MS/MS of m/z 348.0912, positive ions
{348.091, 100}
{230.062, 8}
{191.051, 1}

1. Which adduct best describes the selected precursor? [M+H]+
2. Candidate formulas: C18H13N5OS (-0.5 ppm), C17H15ClFN3O2 (+0.7 ppm), C10H17N7O3S2 (+1.4 ppm), C12H16Cl2FN7 (+3.2 ppm), C20H14ClN3O (+4.0 ppm); 38 CHNOPSFCl formulas within 5 ppm
3. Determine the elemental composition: C18H13N5OS
4. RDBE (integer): 15
5. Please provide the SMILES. Cc1cccc(-c2nnc3sc(Cc4noc5ccccc45)nn23)c1
6. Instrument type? Orbitrap ID-X
7. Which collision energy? NCE 20
